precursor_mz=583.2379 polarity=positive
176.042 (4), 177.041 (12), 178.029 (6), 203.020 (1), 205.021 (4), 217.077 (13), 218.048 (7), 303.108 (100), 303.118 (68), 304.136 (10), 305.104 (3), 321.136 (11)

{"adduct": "[2M+Na]+", "formula": "C14H20N2O2S", "fragments": "217.077 C10H14N2NaS+", "smiles": "C=CCN(C(=O)COCC)c1nc2c(s1)CCCC2", "name": "2-ethoxy-N-(prop-2-en-1-yl)-N-(4,5,6,7-tetrahydro-1,3-benzothiazol-2-yl)acetamide", "instrument": "Bruker timsTOF Pro 2", "collision_energy": "60 eV", "ccs": "257.9"}
